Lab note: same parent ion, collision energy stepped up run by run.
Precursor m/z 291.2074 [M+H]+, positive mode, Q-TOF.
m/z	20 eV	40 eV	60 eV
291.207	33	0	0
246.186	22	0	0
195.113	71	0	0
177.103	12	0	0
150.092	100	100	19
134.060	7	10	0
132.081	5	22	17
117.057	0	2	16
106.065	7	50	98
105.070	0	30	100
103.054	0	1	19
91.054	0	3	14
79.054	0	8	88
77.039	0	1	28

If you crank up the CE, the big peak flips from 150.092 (C9H12NO+) to 105.070 (C8H9+).
Determine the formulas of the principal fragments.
246.186 C16H24NO+; 195.113 C10H15N2O2+; 177.103 C10H13N2O+; 150.092 C9H12NO+; 132.081 C9H10N+; 117.057 C8H7N+; 106.065 C7H8N+; 105.070 C8H9+
Formula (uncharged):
C17H26N2O2
Structure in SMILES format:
NC(=O)C(NCCOC1CCCCCC1)c1ccccc1
